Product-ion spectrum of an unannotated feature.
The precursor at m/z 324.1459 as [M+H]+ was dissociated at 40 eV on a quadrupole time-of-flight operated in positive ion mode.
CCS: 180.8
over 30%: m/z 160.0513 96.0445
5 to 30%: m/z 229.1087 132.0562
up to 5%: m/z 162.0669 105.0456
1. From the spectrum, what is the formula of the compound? C17H17N5O2
2. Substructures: amide, pyridine, pyrrolidine, imidazole
3. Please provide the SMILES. Cn1cnc2cc(C(=O)N3CCC(Oc4ccncc4)C3)cnc21
